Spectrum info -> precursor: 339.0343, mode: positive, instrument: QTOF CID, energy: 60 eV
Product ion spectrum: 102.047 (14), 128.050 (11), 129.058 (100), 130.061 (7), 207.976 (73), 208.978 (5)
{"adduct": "[M+H]+", "formula": "C14H15BrN2O3", "smiles": "COC(=O)C(C)NC(=O)Cc1c[nH]c2ccc(Br)cc12"}
